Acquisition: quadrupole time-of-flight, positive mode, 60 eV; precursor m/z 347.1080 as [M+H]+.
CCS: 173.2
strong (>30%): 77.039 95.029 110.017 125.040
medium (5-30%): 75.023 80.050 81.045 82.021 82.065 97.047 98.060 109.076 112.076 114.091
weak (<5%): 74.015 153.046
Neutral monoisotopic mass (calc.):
346.0999
What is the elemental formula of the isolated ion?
C14H20FN2O5S+
Which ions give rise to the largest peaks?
125.040 C7H6FO+, 110.017 C6H3FO+, 98.060 C5H8NO+, 95.029 C6H4F+, 81.045 C4H5N2+, 80.050 C5H6N+, 77.039 C6H5+, 75.023 C6H3+
Do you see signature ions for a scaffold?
77.039 = phenyl
Molecular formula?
C14H19FN2O5S
What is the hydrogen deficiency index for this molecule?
6
Notes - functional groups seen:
amide, methoxy, sulfonamide, benzene ring, pyrrolidine, aryl fluoride
Resolved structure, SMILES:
COCC1(C(N)=O)CCCN1S(=O)(=O)c1ccc(F)c(OC)c1
State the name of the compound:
1-(4-fluoro-3-methoxybenzenesulfonyl)-2-(methoxymethyl)pyrrolidine-2-carboxamide
